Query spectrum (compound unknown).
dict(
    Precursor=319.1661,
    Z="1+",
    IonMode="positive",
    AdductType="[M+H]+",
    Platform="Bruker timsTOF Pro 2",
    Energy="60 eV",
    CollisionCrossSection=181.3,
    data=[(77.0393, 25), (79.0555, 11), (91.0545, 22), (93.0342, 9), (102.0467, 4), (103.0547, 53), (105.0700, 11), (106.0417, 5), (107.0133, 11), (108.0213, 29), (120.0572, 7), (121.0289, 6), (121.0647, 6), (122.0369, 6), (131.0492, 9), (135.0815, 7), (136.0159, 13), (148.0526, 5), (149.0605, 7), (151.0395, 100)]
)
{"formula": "C17H22N2O4", "smiles": "COc1cc(OC2CC2)ccc1C(=O)NC1CCC(=O)NC1C"}
